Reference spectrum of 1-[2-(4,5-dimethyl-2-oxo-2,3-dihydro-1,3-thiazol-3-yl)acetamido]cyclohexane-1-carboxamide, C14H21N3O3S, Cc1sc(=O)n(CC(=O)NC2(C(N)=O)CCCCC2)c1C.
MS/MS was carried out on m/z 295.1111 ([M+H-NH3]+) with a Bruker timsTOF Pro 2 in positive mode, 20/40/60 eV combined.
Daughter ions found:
86.061|0.05 <C4H8NO+>
87.027|0.19
95.086|0.15 <C7H11+>
98.097|0.17 <C6H12N+>
112.040|0.06 <C5H6NO2+>
114.038|0.83 <C5H8NS+>
123.081|0.03 <C8H11O+>
142.033|0.73 <C6H8NOS+>
170.027|1.00 <C7H8NO2S+>
208.133|0.06
Ion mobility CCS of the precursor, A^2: 168.5
